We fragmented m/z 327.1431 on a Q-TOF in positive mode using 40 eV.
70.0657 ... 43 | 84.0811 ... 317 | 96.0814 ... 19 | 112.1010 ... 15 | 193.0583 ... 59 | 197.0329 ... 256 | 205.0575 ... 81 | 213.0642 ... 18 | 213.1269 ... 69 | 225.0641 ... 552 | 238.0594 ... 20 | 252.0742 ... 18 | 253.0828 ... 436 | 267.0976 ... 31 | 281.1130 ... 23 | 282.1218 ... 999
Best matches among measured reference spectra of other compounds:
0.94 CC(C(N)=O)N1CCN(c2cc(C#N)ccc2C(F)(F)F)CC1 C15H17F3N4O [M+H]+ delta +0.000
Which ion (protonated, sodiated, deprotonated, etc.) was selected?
[M+H]+
Monoisotopic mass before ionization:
326.1354
Deduce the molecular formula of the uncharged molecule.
C15H17F3N4O
Formula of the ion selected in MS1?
C15H18F3N4O+
What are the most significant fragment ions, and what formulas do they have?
282.1218 C14H15F3N3+; 225.0641 C11H8F3N2+; 84.0811 C5H10N+
Proposed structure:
CC(C(N)=O)N1CCN(c2ccc(C(F)(F)F)c(C#N)c2)CC1
